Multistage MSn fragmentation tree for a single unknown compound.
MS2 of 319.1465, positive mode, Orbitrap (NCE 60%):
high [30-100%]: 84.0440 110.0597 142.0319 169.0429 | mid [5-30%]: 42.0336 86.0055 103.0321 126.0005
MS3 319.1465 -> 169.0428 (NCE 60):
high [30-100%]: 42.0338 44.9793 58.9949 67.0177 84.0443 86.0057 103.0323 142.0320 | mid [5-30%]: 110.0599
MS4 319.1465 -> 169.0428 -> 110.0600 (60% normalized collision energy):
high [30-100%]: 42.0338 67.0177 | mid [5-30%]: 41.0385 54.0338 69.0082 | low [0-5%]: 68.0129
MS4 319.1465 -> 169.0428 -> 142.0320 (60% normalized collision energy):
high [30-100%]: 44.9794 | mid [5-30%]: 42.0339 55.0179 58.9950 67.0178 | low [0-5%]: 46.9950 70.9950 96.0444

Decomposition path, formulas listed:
C17H23N2O2S+ -(C10H14O)-> C7H9N2OS+ -(CHNS)-> C6H8NO+
C17H23N2O2S+ -(C10H14O)-> C7H9N2OS+ -(CHN)-> C6H8NOS+
1. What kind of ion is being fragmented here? [M+H]+
2. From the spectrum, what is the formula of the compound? C17H22N2O2S
3. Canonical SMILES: Cc1ccc(C(C)C)c(OCCSc2nc(=O)cc(C)[nH]2)c1
